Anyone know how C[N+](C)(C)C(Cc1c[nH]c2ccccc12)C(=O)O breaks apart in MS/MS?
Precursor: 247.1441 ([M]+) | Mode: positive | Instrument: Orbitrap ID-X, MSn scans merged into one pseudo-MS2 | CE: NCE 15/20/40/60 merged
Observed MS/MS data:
strong (>30%): 60.0806 91.0541 118.0650 146.0599 188.0706
medium (5-30%): 65.0385 115.0541 117.0572 142.0651 143.0729 144.0807 247.1445
